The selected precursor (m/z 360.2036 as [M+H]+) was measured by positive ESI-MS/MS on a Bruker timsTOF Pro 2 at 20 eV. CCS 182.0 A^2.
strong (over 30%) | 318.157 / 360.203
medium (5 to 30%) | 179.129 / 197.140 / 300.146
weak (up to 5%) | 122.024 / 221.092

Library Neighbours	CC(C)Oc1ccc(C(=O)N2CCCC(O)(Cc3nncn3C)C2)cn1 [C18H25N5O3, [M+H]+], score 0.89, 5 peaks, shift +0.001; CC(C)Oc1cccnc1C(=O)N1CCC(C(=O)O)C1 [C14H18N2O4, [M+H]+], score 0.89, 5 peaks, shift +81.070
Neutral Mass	359.1957
Candidate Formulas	C12H31Cl2N7O (-1.1 ppm), C18H25N5O3 (+1.6 ppm), C15H32ClF2N3S (-2.9 ppm), C18H33NO2S2 (+2.9 ppm), C15H29N5O3S (-7.8 ppm); 40 CHNOPSFCl formulas within 10 ppm
Formula	C18H25N5O3
Precursor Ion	C18H26N5O3+
Fragments	318.157 C15H20N5O3+; 300.146 C15H18N5O2+; 197.140 C9H17N4O+; 179.129 C9H15N4+
Smiles	CC(C)Oc1ncccc1C(=O)N1CCCC(O)(Cc2nncn2C)C1
